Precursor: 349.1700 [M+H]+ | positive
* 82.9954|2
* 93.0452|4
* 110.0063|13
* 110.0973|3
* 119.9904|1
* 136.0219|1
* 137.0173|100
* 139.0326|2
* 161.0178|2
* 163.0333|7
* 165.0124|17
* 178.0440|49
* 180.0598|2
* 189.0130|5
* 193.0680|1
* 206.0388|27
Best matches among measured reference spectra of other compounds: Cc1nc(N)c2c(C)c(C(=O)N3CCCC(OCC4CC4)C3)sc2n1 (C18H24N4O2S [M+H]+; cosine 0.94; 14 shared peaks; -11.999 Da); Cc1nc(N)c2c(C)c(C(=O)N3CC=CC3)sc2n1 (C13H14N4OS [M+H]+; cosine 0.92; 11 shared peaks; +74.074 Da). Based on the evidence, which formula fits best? C17H24N4O2S. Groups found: amide, methoxy, thiophene, pyrimidine. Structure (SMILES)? COCC1CCCCN(C(=O)c2sc3nc(C)nc(N)c3c2C)C1. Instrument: Bruker timsTOF Pro 2. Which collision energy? 60 eV. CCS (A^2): 184.9.
